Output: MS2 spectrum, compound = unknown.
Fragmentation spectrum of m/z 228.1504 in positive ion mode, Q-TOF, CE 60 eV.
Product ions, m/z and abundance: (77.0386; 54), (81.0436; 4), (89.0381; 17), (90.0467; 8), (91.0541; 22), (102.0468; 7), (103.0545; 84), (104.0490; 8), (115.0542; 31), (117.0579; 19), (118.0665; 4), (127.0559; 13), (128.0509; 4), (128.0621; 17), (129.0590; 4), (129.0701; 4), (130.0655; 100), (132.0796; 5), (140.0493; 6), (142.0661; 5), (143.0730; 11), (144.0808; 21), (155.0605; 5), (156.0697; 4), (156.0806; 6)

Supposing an [M+H-H2O]+ ion, M works out to 228.1504 + 17.0033 = 245.1537 Da.
Mass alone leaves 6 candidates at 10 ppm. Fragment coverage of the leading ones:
C11H20FN3O2 -1.1 ppm, 32%
C12H24NO2P -3.2 ppm, 24%
C14H19N3O +3.6 ppm, 100%
Of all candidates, C14H19N3O explains the product ions best (+3.6 ppm, RDBE 7).
So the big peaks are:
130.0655 C9H8N+, loss of C5H10N2
115.0542 C9H7+, loss of C5H11N3
103.0545 C8H7+, loss of C6H11N3
91.0541 C7H7+, loss of C7H11N3; benzyl/tropylium
77.0386 C6H5+, loss of C8H13N3; phenyl
Fragmentation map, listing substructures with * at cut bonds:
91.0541 *Cc1cccc(*)c1
77.0386 *c1cccc(*)c1
Conclusion: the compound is CC(CCn1cccn1)Nc1cccc(CO)c1, formula C14H19N3O.
